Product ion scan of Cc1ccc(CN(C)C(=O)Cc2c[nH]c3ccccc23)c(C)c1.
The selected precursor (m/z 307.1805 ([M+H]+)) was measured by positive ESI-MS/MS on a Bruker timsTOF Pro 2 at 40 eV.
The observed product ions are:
130.0656(62)[C9H8N+]  119.0860(1000)[C9H11+]  117.0705(34)[C9H9+]  104.0622(24)[C8H8+]  103.0544(22)[C8H7+]  91.0546(105)[C7H7+]
Collision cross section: 178.0
